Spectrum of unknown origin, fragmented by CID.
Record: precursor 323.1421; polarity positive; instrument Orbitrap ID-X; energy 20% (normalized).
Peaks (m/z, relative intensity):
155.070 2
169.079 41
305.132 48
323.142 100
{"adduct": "[M+H]+", "precursor_ion": "C16H23N2O3S+", "neutral_losses": "H2O (water) to 305.132", "formula": "C16H22N2O3S", "groups": "carboxylic acid, amide, thiazole", "smiles": "C1c2sc(NC(=O)C3CCCCC3C(=O)O)nc2CCC1C"}
